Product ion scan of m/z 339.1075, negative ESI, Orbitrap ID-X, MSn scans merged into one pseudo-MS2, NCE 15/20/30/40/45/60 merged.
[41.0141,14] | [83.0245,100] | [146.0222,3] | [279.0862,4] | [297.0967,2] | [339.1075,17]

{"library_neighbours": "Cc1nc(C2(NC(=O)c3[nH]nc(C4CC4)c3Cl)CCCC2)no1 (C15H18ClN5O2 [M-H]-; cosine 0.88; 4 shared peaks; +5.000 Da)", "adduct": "[M-H]-", "formula": "C15H15F3N4O2", "smiles": "Cc1nc(C2(NC(=O)c3ccc(C(F)(F)F)nc3)CCCC2)no1"}
